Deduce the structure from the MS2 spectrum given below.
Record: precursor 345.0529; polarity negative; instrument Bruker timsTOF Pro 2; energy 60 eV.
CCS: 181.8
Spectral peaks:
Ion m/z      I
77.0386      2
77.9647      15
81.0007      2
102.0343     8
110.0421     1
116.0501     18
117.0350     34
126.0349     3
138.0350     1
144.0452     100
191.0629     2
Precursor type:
[M-H]-
Uncharged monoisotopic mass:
346.0599
The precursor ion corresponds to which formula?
C14H12F3N2O3S-
Which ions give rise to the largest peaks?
144.0452 C9H6NO-; 126.0349 C9H4N-; 116.0501 C8H6N-; 77.9647 NO2S-
Which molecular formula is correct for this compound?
C14H13F3N2O3S
Inferred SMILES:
O=S(=O)(NC1(CC(F)(F)F)CC1)c1cnc(-c2ccccc2)o1
